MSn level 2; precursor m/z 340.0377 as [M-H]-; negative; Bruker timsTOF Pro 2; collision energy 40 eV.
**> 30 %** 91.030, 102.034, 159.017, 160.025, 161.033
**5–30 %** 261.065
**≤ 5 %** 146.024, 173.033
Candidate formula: C14H10F3N3O2S
Annotation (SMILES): N#Cc1ccc(CS(=O)(=O)Nc2cccc(C(F)(F)F)n2)cc1
